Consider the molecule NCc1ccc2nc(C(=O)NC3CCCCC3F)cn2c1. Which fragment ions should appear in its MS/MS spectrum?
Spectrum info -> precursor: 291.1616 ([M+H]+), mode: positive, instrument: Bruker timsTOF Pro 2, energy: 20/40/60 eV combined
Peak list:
m/e: 78.035; 92.050; 119.061; 130.053; 145.040; 146.072; 173.083; 174.067; 191.093; 192.079; 271.156; 291.162
Height: 5; 12; 15; 4; 4; 6; 5; 100; 5; 5; 10; 60
CCS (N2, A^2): 175.2
